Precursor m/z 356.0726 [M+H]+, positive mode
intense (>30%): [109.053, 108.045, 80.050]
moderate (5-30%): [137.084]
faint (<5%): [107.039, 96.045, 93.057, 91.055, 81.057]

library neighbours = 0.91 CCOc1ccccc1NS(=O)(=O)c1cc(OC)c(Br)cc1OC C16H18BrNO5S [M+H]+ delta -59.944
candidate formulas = C16H18ClNO4S (+2.3 ppm), C22H10FNO3 (+2.4 ppm), C20H12F3NS (+3.0 ppm), C8H13F4N3O8 (+4.1 ppm); 118 CHNOPSFCl formulas within 10 ppm
formula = C16H18ClNO4S
fragments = 109.053 C6H7NO+, 108.045 C6H6NO+, 80.050 C5H6N+
smiles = CCOc1ccccc1NS(=O)(=O)c1cc(Cl)ccc1OCC
name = 5-chloro-2-ethoxy-N-(2-ethoxyphenyl)benzene-1-sulfonamide
instrument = Bruker timsTOF Pro 2
collision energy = 60 eV
ccs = 177.2
